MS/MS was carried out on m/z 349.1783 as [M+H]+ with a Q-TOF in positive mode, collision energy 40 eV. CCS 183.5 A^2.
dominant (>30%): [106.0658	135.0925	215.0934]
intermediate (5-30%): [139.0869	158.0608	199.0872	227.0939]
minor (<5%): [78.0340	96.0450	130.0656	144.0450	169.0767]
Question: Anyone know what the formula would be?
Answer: C19H20N6O
Question: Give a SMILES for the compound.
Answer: Cc1ccc2c(c1)c(=O)n(C)c1nnc(CNC(C)c3ccccn3)n21
